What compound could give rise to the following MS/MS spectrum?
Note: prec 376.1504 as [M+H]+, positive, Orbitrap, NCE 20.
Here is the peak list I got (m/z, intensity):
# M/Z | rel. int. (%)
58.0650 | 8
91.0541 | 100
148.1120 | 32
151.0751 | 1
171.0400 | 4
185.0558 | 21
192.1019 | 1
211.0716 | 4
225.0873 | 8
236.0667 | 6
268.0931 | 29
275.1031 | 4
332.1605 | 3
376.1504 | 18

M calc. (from [M+H]+): 376.1504 - 1.0073 = 375.1431 Da
Against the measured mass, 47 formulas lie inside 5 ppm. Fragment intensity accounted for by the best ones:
C18H21N3O6 +0.2 ppm, 100%
C16H23F2N3O3S +0.8 ppm, 100%
C11H21N9O4S -1.6 ppm, 100%
Coverage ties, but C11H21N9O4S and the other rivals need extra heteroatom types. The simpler C18H21N3O6 is right (+0.2 ppm; RDBE 10).
Fragment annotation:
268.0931 C11H14N3O5+, loss of C7H8O
236.0667 C10H10N3O4+, loss of C8H12O2
225.0873 C10H13N2O4+, loss of C8H9NO2
211.0716 C9H11N2O4+, loss of C9H11NO2
185.0558 C7H9N2O4+, loss of C11H13NO2
171.0400 C6H7N2O4+, loss of C12H15NO2
148.1120 C10H14N+, loss of C8H8N2O6
91.0541 C7H7+, loss of C11H15N3O6; benzyl/tropylium
58.0650 C3H8N+, loss of C15H14N2O6
For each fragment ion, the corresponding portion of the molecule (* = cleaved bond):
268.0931 *C(=O)NC(C)(C)c1nc(C(=O)OC)c(O)c(=O)n1C
236.0667 *C(=O)NC(C)(C)c1nc(C(*)=O)c(O)c(=O)n1C
225.0873 *C(C)(C)c1nc(C(=O)OC)c(O)c(=O)n1C
185.0558 *c1nc(C(=O)OC)c(O)c(=O)n1C
Formula C18H21N3O6 - structure COC(=O)c1nc(C(C)(C)NC(=O)OCc2ccccc2)n(C)c(=O)c1O.
